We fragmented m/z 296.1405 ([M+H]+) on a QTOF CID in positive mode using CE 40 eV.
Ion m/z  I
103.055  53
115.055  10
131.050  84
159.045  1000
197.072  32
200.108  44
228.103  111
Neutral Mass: 295.1321
Formula: C17H17N3O2
Rdbe: 11
Smiles: O=C(c1oc2ccccc2c1Cn1cccn1)N1CCCC1
Name: 1-{[2-(pyrrolidine-1-carbonyl)-1-benzofuran-3-yl]methyl}-1H-pyrazole
